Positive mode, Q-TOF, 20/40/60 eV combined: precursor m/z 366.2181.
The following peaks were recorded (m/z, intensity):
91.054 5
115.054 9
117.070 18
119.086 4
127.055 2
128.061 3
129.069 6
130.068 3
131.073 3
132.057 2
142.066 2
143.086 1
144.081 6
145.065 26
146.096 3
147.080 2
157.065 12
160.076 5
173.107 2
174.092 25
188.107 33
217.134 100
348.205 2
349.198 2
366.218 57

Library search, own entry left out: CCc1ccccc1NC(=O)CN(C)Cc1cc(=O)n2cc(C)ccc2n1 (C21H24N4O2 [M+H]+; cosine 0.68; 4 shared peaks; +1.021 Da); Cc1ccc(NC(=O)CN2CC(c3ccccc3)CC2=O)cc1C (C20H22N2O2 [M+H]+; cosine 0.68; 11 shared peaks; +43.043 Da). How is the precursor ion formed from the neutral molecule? [M+H]+. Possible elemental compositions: C22H27N3O2 (+1.4 ppm), C17H25F2N7 (-8.6 ppm), C10H24F5N9 (+9.1 ppm); 35 CHNOPSFCl formulas within 10 ppm. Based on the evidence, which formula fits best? C22H27N3O2. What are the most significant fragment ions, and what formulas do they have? 217.134 C13H17N2O+; 188.107 C12H14NO+; 174.092 C11H12NO+; 157.065 C11H9O+; 145.065 C10H9O+; 144.081 C10H10N+; 117.070 C9H9+; 115.054 C9H7+. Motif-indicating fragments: 91.054 = benzyl/tropylium. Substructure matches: amide, methoxy, secondary amine, benzene ring, piperazine. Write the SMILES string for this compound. O=C(c1ccc2c(c1)CCNCC2)N1CCNCC1c1ccccc1OC. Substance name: 7-[2-(2-methoxyphenyl)piperazine-1-carbonyl]-2,3,4,5-tetrahydro-1H-3-benzazepine.
